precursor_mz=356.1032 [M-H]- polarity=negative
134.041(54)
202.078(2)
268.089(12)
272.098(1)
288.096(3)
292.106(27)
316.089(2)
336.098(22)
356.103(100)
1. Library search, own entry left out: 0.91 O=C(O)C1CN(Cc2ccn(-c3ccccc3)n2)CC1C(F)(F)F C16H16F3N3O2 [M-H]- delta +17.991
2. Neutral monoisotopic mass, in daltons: 357.1100
3. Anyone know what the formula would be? C16H15F4N3O2
4. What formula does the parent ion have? C16H14F4N3O2-
5. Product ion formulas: 336.098 C16H13F3N3O2-, 292.106 C15H13F3N3-, 288.096 C15H12F2N3O-, 268.089 C15H11FN3O-
6. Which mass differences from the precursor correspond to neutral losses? FH (hydrogen fluoride) to 336.098
7. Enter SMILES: O=C(O)C1CN(Cc2ccn(-c3ccc(F)cc3)n2)CC1C(F)(F)F
8. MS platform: Bruker timsTOF Pro 2
9. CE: 20 eV
10. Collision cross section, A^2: 182.9
